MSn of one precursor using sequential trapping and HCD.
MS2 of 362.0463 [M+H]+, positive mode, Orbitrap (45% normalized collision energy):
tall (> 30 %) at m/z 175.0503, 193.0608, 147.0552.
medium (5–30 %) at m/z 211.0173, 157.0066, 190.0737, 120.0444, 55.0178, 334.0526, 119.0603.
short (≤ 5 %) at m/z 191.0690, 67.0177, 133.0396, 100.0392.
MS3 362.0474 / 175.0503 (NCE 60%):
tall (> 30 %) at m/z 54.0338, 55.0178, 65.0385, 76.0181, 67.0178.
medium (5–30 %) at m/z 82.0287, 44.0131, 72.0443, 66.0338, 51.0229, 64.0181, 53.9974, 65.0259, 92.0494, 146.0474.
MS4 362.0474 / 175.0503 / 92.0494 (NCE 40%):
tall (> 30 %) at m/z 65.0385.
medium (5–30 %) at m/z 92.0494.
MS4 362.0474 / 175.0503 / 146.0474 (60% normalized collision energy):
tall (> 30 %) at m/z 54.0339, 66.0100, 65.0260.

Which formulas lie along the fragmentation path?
C12H16N3O6S2+, minus C3H9NO4S2 gives C9H7N2O2+, minus CHO gives C8H6N2O+
Molecular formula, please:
C12H15N3O6S2
Inferred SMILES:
CS(=O)(=O)CCNS(=O)(=O)c1ccc(N2C(=O)CCC2=O)nc1
